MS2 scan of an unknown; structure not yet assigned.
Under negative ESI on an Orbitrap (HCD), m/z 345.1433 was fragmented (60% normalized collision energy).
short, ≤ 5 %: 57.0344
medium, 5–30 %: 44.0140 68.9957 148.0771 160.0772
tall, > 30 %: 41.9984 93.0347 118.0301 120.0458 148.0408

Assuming [M-H]-, subtracting the adduct gives 345.1433 + 1.0073 = 346.1506 Da for the neutral.
Of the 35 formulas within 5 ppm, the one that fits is C16H21F3N2O3 (+0.4 ppm, RDBE 6).
Observed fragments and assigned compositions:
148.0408 C8H6NO2-, loss of C8H14F3NO
120.0458 C7H6NO-, loss of C9H14F3NO2
118.0301 C7H4NO-, loss of C9H16F3NO2
93.0347 C6H5O-, loss of C10H15F3N2O2
41.9984 CNO-, loss of C15H20F3NO2; cyanate
Which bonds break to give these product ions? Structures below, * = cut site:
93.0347 *Oc1ccccc1*
Formula C16H21F3N2O3 - structure CC(C)C(NC(=O)NC1c2ccccc2OCC1CO)C(F)(F)F.
